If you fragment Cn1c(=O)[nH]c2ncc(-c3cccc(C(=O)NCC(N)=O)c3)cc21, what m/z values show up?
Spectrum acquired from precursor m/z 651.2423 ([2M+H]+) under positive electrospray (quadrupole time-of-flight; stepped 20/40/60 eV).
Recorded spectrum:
+++ 30-100%: m/z 252.077 326.126
++ 5-30%: m/z 281.104 309.098
+ 0-5%: m/z 224.083
Ion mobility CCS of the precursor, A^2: 245.1
